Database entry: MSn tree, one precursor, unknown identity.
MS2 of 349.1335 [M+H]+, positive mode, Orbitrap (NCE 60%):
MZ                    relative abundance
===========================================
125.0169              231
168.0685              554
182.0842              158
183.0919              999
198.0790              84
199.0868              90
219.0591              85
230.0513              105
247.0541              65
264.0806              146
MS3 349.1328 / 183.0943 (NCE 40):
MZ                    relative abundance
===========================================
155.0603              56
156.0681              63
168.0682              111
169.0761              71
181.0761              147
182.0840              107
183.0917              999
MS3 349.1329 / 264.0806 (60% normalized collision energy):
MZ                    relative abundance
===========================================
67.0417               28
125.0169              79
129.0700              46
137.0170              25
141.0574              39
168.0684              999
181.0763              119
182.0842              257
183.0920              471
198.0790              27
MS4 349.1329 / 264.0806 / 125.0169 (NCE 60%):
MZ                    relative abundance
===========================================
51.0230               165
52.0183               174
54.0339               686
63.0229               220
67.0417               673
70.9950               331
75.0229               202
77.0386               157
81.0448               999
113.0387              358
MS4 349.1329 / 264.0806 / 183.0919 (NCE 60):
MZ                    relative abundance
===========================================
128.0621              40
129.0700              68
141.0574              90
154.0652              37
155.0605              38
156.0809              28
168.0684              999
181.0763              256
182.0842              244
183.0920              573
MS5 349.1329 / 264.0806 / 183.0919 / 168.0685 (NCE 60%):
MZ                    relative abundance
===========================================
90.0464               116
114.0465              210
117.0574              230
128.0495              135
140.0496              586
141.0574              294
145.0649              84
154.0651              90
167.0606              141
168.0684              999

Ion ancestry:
C16H21N4O3S+, minus C4H7NO gives C12H14N3O2S+, minus H3NO2S gives C12H11N2+, minus CH3 gives C11H8N2+
Candidate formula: C16H20N4O3S. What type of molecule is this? Pyridinesulfonamides. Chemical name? Torasemide. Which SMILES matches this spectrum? Cc1cccc(Nc2ccncc2S(=O)(=O)NC(=O)NC(C)C)c1.
